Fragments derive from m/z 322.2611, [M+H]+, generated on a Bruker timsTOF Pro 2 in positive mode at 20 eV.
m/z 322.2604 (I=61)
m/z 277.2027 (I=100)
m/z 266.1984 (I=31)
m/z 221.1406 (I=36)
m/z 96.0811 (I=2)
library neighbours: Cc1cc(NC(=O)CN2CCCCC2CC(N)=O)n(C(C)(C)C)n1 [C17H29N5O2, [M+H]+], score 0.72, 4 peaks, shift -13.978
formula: C17H31N5O
fragments: 277.2027 C15H25N4O+; 266.1984 C13H24N5O+; 221.1406 C11H17N4O+
rdbe: 5
smiles: Cc1cc(NC(=O)CN2CCCC(N(C)C)C2)n(C(C)(C)C)n1
name: N-(1-tert-butyl-3-methyl-1H-pyrazol-5-yl)-2-[3-(dimethylamino)piperidin-1-yl]acetamide
